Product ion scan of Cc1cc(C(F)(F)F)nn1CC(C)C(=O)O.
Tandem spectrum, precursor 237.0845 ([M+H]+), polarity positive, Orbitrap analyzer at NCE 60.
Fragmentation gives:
0-5%: 45.0333 [C2H5O+], 86.0031
5-30%: 184.0754 [C9H11FNO2+], 59.0489 [C3H7O+], 128.0617, 142.0522, 115.0539
30-100%: 41.0384 [C3H5+], 69.0331 [C4H5O+]
